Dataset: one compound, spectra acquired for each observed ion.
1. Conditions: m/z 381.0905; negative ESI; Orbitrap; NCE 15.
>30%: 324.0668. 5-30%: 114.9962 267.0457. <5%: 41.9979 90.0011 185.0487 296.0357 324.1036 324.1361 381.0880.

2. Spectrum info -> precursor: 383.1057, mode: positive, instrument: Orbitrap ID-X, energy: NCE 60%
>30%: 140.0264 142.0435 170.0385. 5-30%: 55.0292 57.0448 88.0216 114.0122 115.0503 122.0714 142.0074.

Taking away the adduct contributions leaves 382.0978 from 381.0905 as [M-H]-, 382.0984 from 383.1057 as [M+H]+.
FORMULA: C15H19ClN6O2S
SMILES: CCn1c(CNc2cccc(Cl)c2)nnc1SCC(=O)NC(=O)NC
